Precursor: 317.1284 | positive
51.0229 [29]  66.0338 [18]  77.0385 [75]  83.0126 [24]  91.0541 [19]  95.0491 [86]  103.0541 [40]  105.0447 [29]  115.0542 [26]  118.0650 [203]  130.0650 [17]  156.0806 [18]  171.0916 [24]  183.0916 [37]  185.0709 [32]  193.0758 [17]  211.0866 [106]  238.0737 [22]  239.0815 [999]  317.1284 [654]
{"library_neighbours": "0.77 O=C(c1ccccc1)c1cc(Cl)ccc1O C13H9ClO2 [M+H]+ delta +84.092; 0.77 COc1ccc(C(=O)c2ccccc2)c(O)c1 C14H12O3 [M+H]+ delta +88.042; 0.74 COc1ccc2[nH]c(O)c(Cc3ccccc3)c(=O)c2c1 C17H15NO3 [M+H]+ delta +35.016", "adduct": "[M+H]+", "neutral_mass": "316.1212", "candidate_formulas": "C20H16N2O2 (-0.2 ppm), C12H26ClFN2S2 (+0.4 ppm), C10H14F2N8O2 (+1.1 ppm), C9H21FN4O5S (-1.7 ppm); 27 CHNOPSFCl formulas within 5 ppm", "formula": "C20H16N2O2", "fragments": "239.0815 C14H11N2O2+, 211.0866 C13H11N2O+, 185.0709 C11H9N2O+, 183.0916 C12H11N2+, 77.0385 C6H5+", "neutral_losses": "C6H6 (benzene) to 239.0815", "smiles": "Cc1c(C#N)c(O)c(Cc2ccccc2)c(=O)n1-c1ccccc1", "instrument": "Orbitrap ID-X, MSn scans merged into one pseudo-MS2", "collision_energy": "NCE 20/30/40/60 merged"}
